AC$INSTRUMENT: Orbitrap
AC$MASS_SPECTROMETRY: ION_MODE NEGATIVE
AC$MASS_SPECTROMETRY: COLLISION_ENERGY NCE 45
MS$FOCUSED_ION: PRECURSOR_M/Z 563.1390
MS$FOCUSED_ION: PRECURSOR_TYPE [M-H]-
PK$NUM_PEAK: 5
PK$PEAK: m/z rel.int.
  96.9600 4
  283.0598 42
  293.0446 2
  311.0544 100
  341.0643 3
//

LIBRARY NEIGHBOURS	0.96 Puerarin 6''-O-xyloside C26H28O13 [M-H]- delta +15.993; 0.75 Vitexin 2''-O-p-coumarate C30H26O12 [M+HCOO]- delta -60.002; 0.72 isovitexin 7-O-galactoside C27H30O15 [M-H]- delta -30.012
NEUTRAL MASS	564.1479
FORMULA	C26H28O14
FRAGMENTS	341.0643 C18H13O7-; 311.0544 C17H11O6-; 283.0598 C16H11O5-
CLASS	Isoflavonoids / Isoflavonoid C-glycosides
SMILES	O=c1c(-c2ccc(O)cc2)coc2c(C3OC(CO)C(O)C(OC4OCC(O)C(O)C4O)C3O)c(O)cc(O)c12
